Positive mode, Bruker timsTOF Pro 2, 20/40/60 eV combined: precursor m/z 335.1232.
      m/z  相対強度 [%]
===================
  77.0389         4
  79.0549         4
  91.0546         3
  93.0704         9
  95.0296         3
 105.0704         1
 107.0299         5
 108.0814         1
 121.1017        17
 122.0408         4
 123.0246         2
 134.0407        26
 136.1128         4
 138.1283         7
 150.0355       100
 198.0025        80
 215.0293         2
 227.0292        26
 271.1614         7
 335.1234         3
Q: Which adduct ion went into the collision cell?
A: [M+H]+
Q: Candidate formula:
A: C17H19FN2O2S
Q: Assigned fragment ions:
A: 198.0025 C8H5FNO2S+, 138.1283 C9H16N+, 134.0407 C8H5FN+, 121.1017 C9H13+, 93.0704 C7H9+, 77.0389 C6H5+
Q: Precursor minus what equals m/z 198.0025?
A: C9H15N
Q: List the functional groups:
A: sulfonamide; benzene ring; indole; aryl fluoride
Q: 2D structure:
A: O=S(=O)(c1c[nH]c2cccc(F)c12)N1CC2(CCC2)C1C1CC1
Q: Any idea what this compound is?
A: 3-({1-cyclopropyl-2-azaspiro[3.3]heptan-2-yl}sulfonyl)-4-fluoro-1H-indole
